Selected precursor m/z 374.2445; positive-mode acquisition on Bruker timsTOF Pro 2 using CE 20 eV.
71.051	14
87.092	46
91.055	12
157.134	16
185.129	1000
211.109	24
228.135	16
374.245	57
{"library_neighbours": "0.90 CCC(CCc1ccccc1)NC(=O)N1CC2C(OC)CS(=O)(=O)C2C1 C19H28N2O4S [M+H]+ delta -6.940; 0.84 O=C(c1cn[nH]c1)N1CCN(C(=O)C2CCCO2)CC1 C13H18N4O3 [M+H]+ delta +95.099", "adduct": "[M+H]+", "formula": "C21H31N3O3", "fragments": "185.129 C9H17N2O2+, 87.092 C4H11N2+", "groups": "amide; urea; benzene ring; piperazine", "smiles": "CCCC(Cc1ccccc1)NC(=O)N1CCN(C(=O)C2CCCO2)CC1", "name": "4-(oxolane-2-carbonyl)-N-(1-phenylpentan-2-yl)piperazine-1-carboxamide"}
